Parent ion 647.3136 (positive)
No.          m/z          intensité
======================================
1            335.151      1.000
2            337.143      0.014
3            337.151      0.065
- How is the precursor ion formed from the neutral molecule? [2M+Na]+
- Empirical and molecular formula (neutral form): C14H24N4O2S
- MS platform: Bruker timsTOF Pro 2
- Energy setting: 40 eV
- Collision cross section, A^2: 243.9
